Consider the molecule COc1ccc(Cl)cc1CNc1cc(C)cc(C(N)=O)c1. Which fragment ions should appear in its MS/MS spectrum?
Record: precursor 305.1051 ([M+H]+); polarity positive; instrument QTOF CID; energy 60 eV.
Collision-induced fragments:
125.0158; 999 [C7H6Cl+]
89.0392; 386 [C7H5+]
99.0003; 214 [C5H4Cl+]
145.0766; 82 [C9H9N2+]
91.0544; 79 [C7H7+]
120.0812; 46 [C8H10N+]
118.0655; 30 [C8H8N+]
148.0638; 30 [C8H8N2O+]
106.0658; 27 [C7H8N+]
93.0579; 21 [C6H7N+]
210.0915; 20 [C14H12NO+]
CCS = 168.6
